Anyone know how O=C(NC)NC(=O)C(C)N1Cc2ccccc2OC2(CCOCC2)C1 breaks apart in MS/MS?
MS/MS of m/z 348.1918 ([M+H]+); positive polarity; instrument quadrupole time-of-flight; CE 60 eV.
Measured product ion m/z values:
- 0-5%: 112.1125 [C7H14N+]
- 5-30%: 122.0969 [C8H12N+] 111.0683 [C6H9NO+] 96.0812 [C6H10N+] 94.0654 [C6H8N+] 82.0658 [C5H8N+]
- 30-100%: 140.1073 [C8H14NO+] 110.0969 [C7H12N+] 107.0495 [C7H7O+] 97.0653 [C6H9O+] 79.0548 [C6H7+] 77.0391 [C6H5+]
